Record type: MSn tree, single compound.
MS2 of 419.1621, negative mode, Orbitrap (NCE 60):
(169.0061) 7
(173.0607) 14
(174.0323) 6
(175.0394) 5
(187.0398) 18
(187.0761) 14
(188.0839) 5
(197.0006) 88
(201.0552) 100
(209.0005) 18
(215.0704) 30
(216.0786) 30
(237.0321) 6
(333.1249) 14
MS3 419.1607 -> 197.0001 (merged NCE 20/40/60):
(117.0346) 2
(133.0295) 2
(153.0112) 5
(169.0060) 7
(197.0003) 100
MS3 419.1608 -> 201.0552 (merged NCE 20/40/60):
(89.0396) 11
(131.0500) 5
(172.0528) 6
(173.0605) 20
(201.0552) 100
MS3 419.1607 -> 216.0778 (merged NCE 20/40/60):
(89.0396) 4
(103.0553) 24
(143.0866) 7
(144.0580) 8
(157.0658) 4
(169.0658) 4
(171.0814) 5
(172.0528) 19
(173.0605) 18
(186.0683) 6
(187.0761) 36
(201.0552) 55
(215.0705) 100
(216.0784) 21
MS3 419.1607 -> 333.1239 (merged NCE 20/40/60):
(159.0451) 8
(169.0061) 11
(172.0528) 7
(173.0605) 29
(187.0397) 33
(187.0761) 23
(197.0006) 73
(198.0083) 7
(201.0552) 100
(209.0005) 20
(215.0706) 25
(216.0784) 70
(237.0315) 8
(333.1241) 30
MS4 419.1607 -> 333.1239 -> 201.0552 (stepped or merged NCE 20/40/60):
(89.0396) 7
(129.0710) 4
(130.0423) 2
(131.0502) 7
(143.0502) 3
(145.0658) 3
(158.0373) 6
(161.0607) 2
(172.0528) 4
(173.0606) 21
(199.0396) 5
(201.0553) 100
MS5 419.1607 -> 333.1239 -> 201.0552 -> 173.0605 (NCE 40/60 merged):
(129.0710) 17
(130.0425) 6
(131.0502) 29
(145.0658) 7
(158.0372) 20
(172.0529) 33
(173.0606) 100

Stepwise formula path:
C23H28ClO5- -(C14H22O2)-> C9H6ClO3-
C23H28ClO5- -(C11H19ClO2)-> C12H9O3-
C23H28ClO5- -(C10H16ClO2)-> C13H12O3-
C23H28ClO5- -(C4H6O2)-> C19H22ClO3- -(C7H13Cl)-> C12H9O3- -(CO)-> C11H9O2-
{"adduct": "[M-H]-", "formula": "C23H29ClO5", "class": "Terpene glycosides", "smiles": "CC(=CCc1c(O)c(Cl)c(C)c(C=O)c1O)CCC=C(C)C1CC(=O)C(C)(C)O1", "name": "Ascofuranone", "reported_from": "Septoria viciae, Ascochyta viciae, Acremonium egyptiacum"}
